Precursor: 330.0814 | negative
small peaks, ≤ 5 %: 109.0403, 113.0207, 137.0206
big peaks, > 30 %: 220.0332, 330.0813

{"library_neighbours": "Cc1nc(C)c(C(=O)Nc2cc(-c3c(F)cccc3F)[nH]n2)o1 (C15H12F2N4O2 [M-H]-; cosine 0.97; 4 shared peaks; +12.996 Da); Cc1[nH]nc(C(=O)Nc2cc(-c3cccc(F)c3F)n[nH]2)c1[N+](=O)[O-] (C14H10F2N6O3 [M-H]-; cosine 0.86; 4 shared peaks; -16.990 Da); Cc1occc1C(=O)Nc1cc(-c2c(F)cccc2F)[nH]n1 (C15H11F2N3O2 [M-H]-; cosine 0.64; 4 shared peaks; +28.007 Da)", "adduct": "[M-H]-", "candidate_formulas": "C18H13N5S (-1.5 ppm), C15H11F2N5O2 (+1.8 ppm), C15H19F2NOS2 (+3.2 ppm), C17H14FNO5 (+9.3 ppm); 69 CHNOPSFCl formulas within 10 ppm", "formula": "C15H11F2N5O2", "groups": "amide; benzene ring; pyrazole; aryl fluoride", "smiles": "c1(F)cccc(F)c1-c1cc(NC(=O)c2ccc(=O)n(C)n2)n[nH]1", "instrument": "Bruker timsTOF Pro 2", "collision_energy": "stepped 20/40/60 eV", "ccs": "179.3"}
